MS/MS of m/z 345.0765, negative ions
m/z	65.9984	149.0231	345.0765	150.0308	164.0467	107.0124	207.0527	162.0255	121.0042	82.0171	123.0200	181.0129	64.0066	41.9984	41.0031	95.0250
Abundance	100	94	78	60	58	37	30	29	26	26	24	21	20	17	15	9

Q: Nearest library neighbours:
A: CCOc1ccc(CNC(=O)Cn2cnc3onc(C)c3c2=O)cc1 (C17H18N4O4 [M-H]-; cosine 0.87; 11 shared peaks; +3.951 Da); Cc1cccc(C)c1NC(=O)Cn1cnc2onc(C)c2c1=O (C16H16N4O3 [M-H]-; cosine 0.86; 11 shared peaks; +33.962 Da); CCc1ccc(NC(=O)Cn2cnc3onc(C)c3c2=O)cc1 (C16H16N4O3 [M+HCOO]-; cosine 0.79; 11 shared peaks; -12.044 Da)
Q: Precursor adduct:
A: [M-H]-
Q: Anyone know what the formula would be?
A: C16H15ClN4O3
Q: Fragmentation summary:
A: 207.0527 C8H7N4O3-, 164.0467 C7H6N3O2-, 150.0308 C6H4N3O2-, 121.0042 C5HN2O2-, 41.9984 CNO-
Q: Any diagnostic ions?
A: 41.9984 = cyanate
Q: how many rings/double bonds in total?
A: 11
Q: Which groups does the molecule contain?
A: amide; benzene ring; pyrimidine; aryl chloride
Q: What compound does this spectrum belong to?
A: N-[2-(2-CHLOROPHENYL)ETHYL]-2-{3-METHYL-4-OXO-4H,5H-[1,2]OXAZOLO[5,4-D]PYRIMIDIN-5-YL}ACETAMIDE
Q: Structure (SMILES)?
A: Cc1noc2ncn(CC(=O)NCCc3ccccc3Cl)c(=O)c12
Q: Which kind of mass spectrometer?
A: Orbitrap ID-X, MSn scans merged into one pseudo-MS2
Q: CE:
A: merged NCE 20/30/40/45/60
